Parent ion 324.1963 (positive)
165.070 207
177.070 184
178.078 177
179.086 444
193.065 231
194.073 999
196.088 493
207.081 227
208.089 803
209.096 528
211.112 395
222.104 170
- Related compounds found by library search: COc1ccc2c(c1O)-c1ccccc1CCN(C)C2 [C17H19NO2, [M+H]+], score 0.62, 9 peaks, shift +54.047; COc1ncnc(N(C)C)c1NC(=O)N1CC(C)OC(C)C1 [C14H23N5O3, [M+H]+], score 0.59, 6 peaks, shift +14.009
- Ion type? [M+H]+
- Formulas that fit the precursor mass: C16H28F3NS (-1.3 ppm), C15H31Cl2N3 (-1.5 ppm), C21H25NO2 (+1.5 ppm), C11H23F2N7O2 (+2.8 ppm), C13H29N3O4S (+3.5 ppm); 11 CHNOPSFCl formulas within 5 ppm
- Formula: C21H25NO2
- Write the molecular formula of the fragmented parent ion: C21H26NO2+
- Note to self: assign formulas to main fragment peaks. 209.096 C15H13O+; 208.089 C15H12O+; 196.088 C14H12O+; 194.073 C14H10O+; 179.086 C14H11+
- Groups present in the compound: amide; methoxy; benzene ring
- What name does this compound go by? 1-[5-(4-METHOXYPHENYL)-1-METHYL-1,2,3,4-TETRAHYDROISOQUINOLIN-2-YL]BUTAN-1-ONE
- Propose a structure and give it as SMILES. CCCC(=O)N1CCc2c(-c3ccc(OC)cc3)cccc2C1C
- Instrument: Orbitrap ID-X
- CE: NCE 60
